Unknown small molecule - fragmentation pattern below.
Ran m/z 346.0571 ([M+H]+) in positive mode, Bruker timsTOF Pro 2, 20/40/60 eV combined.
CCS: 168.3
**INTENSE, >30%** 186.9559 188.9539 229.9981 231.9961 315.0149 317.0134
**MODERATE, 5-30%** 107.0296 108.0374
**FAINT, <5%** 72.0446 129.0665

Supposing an [M+H]+ ion, M works out to 346.0571 - 1.0073 = 345.0498 Da.
Allowing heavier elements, C13H17BrFN3O2 fits at +2.9 ppm (RDBE 6).
Interpretation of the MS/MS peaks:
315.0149 C12H13BrFN2O2+, loss of methylamine (CH5N)
229.9981 C9H10BrFN+, loss of C4H8N2O2
186.9559 C7H5BrF+, loss of C6H13N3O2
108.0374 C7H5F+, loss of C6H13BrN3O2
107.0296 C7H4F+, loss of C6H14BrN3O2
72.0446 C3H6NO+, loss of C10H12BrFN2O
Rough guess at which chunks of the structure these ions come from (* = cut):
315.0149 *C(=O)NC(=O)CCN(C)Cc1cc(Br)ccc1F
229.9981 *CN(C)Cc1cc(Br)ccc1F
186.9559 *Cc1cc(Br)ccc1F
108.0374 *Cc1cc(*)ccc1F
Conclusion: 1-(3-{[(5-bromo-2-fluorophenyl)methyl](methyl)amino}propanoyl)-3-methylurea, C13H17BrFN3O2, O=C(NC)NC(=O)CCN(C)Cc1cc(Br)ccc1F.
